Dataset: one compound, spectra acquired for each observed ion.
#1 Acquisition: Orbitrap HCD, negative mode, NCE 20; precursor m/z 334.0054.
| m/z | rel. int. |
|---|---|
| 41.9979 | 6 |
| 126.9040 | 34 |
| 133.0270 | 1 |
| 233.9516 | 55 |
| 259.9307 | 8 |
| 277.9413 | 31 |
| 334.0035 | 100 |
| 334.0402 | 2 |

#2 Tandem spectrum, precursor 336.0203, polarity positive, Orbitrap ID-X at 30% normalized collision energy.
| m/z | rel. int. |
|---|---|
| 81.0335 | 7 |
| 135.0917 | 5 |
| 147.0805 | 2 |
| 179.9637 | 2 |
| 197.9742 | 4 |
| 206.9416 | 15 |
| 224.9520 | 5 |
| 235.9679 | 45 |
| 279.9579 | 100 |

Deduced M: 335.0127 from 334.0054 as [M-H]-, 335.0130 from 336.0203 as [M+H]+.
FORMULA	C10H14IN3O2
FRAGMENTS	from the [M-H]- precursor, 277.9413 C6H5IN3O2-, 259.9307 C6H3IN3O-, 233.9516 C5H5IN3-, 126.9040 I-, 41.9979 CNO-
SMILES	CC(C)(C)OC(=O)N1Cc2[nH]nc(I)c2C1
